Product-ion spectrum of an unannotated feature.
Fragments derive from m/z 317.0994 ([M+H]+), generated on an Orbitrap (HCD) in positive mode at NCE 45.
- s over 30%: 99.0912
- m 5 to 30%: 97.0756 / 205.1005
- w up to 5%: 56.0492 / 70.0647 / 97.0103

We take [M+H]+, so the intact neutral weighs 317.0994 - 1.0073 = 316.0921 Da.
Taking C13H20N2O3S2 from the 36 candidates at 5 ppm (+1.9 ppm error, RDBE 5).
Fragment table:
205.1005 C8H17N2O2S+, loss of C5H4OS
99.0912 C5H11N2+, loss of C8H10O3S2
97.0756 C5H9N2+, loss of C8H12O3S2
97.0103 C5H5S+, loss of C8H16N2O3S
70.0647 C4H8N+, loss of C9H13NO3S2
Substructure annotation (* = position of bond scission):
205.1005 *CN1CCN(S(=O)(=O)CCC)CC1
99.0912 *CN1CCN(*)CC1
97.0756 *CN1CCN(*)CC1
Formula C13H20N2O3S2 - structure S(=O)(=O)(CCC)N1CCN(CC(=O)c2cccs2)CC1.
Be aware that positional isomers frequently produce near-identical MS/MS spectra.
